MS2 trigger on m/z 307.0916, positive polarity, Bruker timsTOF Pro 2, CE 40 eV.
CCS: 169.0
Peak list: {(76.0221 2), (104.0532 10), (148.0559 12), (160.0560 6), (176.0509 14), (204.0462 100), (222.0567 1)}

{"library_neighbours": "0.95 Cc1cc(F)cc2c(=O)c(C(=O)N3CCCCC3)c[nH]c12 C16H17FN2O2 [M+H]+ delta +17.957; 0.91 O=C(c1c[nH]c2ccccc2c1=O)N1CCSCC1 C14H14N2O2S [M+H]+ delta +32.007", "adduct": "[M+H]+", "neutral_mass": "306.0838", "formula": "C15H15FN2O2S", "fragments": "204.0462 C11H7FNO2+; 176.0509 C10H7FNO+; 160.0560 C10H7FN+; 148.0559 C9H7FN+; 104.0532 C4H10NS+", "smiles": "Cc1cc(F)cc2c(=O)c(C(=O)N3CCSCC3)c[nH]c12"}
